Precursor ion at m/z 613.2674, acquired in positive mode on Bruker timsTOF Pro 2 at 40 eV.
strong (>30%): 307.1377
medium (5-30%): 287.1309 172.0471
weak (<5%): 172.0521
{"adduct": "[2M+H]+", "formula": "C15H16F2N4O"}
